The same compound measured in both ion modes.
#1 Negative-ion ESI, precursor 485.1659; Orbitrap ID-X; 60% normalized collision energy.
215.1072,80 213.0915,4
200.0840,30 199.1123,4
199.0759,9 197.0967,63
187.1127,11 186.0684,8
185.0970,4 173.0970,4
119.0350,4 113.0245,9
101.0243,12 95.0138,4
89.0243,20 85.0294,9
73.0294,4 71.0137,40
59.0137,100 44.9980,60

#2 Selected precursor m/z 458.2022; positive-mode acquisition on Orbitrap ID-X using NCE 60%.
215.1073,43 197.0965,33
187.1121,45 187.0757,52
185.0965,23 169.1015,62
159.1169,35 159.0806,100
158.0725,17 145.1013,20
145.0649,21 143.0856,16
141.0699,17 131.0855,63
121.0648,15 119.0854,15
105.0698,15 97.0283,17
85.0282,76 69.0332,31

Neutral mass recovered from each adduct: 440.1677 from 485.1659 as [M+HCOO]-, 440.1684 from 458.2022 as [M+NH4]+.
{"formula": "C21H28O10", "fragments": "from the [M+NH4]+ precursor, 187.0757 C12H11O2+, 169.1015 C13H13+, 159.0806 C11H11O+, 131.0855 C10H11+, 85.0282 C4H5O2+", "class": "Carbohydrates and carbohydrate conjugates", "np_class": "Terpenoids / Sesquiterpenoids", "smiles": "CC1=C2C(=O)C=C(COC3OC(CO)C(O)C(O)C3O)C2C2OC(=O)C(C)C2C(O)C1", "name": "Cichorioside B"}
